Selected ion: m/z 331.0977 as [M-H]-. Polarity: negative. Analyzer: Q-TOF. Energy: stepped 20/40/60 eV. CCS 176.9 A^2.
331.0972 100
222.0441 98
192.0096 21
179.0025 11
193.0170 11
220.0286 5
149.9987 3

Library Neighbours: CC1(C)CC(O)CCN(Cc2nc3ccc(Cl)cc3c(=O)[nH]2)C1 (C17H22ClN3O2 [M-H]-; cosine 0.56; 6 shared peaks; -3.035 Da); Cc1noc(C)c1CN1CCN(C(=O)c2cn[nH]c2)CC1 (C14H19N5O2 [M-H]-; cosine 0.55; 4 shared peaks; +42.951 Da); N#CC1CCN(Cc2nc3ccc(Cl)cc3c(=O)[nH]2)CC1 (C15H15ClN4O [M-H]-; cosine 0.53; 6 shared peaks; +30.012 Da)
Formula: C16H17ClN4O2
Smiles: Clc1ccc2nc(CN(C)Cc3c(C)noc3C)[nH]c(=O)c2c1
